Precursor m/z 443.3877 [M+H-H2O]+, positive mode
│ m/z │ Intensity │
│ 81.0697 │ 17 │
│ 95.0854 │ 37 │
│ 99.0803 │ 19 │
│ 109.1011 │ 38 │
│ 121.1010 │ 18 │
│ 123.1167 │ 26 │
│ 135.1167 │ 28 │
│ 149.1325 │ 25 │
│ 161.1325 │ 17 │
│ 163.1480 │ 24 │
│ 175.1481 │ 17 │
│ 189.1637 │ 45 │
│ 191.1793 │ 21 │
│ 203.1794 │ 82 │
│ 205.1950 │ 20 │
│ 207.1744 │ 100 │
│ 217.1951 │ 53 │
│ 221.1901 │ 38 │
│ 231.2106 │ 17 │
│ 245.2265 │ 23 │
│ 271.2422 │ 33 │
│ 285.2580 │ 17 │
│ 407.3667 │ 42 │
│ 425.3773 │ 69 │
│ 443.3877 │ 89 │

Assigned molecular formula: C30H52O3. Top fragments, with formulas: 425.3773 C30H49O+; 407.3667 C30H47+; 221.1901 C15H25O+; 217.1951 C16H25+; 207.1744 C14H23O+; 203.1794 C15H23+; 189.1637 C14H21+; 109.1011 C8H13+. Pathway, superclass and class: Terpenoids; Triterpenoids; Dammarane and Protostane triterpenoids. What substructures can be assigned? alcohol; steroid-type tetracycle; prenyl. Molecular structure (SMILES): C(CC=C(C)C)C(C)(O)C1CCC2(C)C1C(O)CC1C3(C)CCC(O)C(C)(C)C3CCC12C. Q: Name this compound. Protopanaxadiol. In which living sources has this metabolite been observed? Betula pendula, Betula platyphylla, Panax ginseng, Betula fruticosa and 8 more. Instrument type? Orbitrap ID-X. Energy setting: NCE 30.
